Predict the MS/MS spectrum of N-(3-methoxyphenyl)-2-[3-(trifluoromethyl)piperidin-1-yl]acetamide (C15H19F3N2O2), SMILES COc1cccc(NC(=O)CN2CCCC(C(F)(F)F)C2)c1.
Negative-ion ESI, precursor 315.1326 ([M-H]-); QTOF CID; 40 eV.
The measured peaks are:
78.0346 = 3 C5H4N-, 104.0490 = 6 C7H6N-, 106.0656 = 4 C7H8N-, 107.0349 = 14, 107.0385 = 29, 122.0610 = 30 C7H8NO-, 122.0635 = 8, 132.0430 = 2, 132.0475 = 6, 134.0249 = 100 C7H4NO2-,
135.0237 = 6, 168.0793 = 4, 226.0841 = 5
